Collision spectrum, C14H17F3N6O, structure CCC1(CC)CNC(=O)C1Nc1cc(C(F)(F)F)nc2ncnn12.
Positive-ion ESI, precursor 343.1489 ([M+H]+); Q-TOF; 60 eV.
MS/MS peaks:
90.015 : 15;
95.036 : 18;
134.047 : 10;
142.022 : 8;
162.029 : 23;
184.044 : 42;
189.039 : 21;
204.050 : 100;
216.051 : 22;
229.071 : 9;
256.081 : 5;
286.128 : 18
CCS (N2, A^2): 178.5
